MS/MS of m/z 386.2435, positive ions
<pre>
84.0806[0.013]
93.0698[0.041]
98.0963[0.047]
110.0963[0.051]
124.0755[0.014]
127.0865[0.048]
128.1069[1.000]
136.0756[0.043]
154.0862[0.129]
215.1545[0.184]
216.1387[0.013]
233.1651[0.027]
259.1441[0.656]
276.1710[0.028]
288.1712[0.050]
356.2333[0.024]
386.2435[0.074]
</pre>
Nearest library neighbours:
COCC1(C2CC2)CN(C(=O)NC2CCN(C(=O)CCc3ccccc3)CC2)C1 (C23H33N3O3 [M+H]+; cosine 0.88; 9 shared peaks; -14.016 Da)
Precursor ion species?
[M+H]+
Candidate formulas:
C12H29F2N9O3 (+0.2 ppm), C20H33F2N3S (-0.3 ppm), C22H31N3O3 (-0.8 ppm), C14H35N5O5S (+0.9 ppm), C15H28FN9O2 (+3.2 ppm); 20 CHNOPSFCl formulas within 5 ppm
Identify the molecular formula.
C22H31N3O3
Give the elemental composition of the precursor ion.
C22H32N3O3+
Calc. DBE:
9
Proposed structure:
O=C(CCc1ccccc1)N1CCC(NC(=O)N2CCC3(CCO3)CC2)CC1
Instrument:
Orbitrap ID-X
Which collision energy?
NCE 20
